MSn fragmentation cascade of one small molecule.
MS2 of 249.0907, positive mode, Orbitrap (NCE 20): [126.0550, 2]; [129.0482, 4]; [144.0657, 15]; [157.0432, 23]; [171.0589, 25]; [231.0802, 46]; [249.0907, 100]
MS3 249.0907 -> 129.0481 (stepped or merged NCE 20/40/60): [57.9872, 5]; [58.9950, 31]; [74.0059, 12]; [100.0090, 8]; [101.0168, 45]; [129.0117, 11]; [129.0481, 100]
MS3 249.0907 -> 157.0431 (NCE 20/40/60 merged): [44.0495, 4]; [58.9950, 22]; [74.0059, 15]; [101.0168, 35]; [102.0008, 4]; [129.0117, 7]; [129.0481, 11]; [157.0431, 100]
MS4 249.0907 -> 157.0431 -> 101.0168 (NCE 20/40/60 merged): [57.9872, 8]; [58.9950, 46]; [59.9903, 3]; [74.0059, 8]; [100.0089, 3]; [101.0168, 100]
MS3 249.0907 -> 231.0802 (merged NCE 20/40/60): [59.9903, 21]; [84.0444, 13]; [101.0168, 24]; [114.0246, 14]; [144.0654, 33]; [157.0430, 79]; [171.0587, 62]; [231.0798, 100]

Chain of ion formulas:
C9H17N2O4S+ -(C4H8O4)-> C5H9N2S+
C9H17N2O4S+ -(C3H8O3)-> C6H9N2OS+ -(C3H4O)-> C3H5N2S+
C9H17N2O4S+ -(H2O)-> C9H15N2O3S+
Which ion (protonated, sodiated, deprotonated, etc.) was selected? [M+H]+
Empirical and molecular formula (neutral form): C9H16N2O4S
What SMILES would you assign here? CCNC1=NC2C(OC(CO)C(O)C2O)S1
